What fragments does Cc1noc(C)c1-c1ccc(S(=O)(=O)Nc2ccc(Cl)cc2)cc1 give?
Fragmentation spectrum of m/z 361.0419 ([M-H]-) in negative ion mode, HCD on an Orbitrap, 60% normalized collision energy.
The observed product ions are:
119.0495|17,125.0031|91,126.0108|100 "C6H5ClN-",129.0579|15 "C9H7N-",130.0655|31 "C9H8N-",171.0681|64,172.0758|27 "C11H10NO-",174.0550|17,218.0841|16,228.0575|46,239.0368|20,246.0790|19,254.0607|10,281.0476|10,282.0554|41,320.0150|10
